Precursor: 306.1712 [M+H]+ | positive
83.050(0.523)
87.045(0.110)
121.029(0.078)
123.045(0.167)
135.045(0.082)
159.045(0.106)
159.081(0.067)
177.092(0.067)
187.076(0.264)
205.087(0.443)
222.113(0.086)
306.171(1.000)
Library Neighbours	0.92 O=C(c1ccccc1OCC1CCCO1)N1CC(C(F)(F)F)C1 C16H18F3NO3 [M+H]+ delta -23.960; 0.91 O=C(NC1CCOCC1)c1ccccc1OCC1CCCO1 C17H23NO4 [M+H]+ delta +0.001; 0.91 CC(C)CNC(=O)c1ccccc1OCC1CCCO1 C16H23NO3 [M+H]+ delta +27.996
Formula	C17H23NO4
Fragments	205.087 C12H13O3+, 187.076 C12H11O2+, 83.050 C5H7O+
Smiles	c1ccc(C(=O)NCC2CCCO2)c(OCC2CCCO2)c1
Instrument	Bruker timsTOF Pro 2
Collision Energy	20/40/60 eV combined
